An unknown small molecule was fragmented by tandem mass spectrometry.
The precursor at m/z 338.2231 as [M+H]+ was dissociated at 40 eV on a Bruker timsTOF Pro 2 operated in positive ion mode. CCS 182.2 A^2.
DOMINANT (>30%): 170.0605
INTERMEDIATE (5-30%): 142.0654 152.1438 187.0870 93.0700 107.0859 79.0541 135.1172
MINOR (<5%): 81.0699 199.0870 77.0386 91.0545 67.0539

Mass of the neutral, [M+H]+ basis: 338.2231 - 1.0073 = 337.2158 Da
Only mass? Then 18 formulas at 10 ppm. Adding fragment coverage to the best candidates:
C13H29ClFN7 +0.4 ppm, 71%
C21H27N3O +1.2 ppm, 99%
C18H28FN3O2 -2.2 ppm, 28%
C19H32NO2P -3.7 ppm, 28%
C14H24FN9 +5.8 ppm, 38%
With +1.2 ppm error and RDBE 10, C21H27N3O fits the fragments better than the alternatives.
Main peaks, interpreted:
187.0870 C11H11N2O+, loss of C10H17N
170.0605 C11H8NO+, loss of C10H20N2
152.1438 C10H18N+, loss of C11H10N2O
142.0654 C10H8N+, loss of C11H20N2O
135.1172 C10H15+, loss of C11H13N3O
107.0859 C8H11+, loss of C13H17N3O
93.0700 C7H9+, loss of C14H19N3O
81.0699 C6H9+, loss of C15H19N3O
79.0541 C6H7+, loss of C15H21N3O
Substructure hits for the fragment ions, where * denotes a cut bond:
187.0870 *N(*)C(=O)Cc1ccc2cnccc2c1
170.0605 *C(=O)Cc1ccc2cnccc2c1
142.0654 *Cc1ccc2cnccc2c1
Spectrum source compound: NCC1(C2CCCCN2C(=O)Cc2ccc3cnccc3c2)CCC1, C21H27N3O.
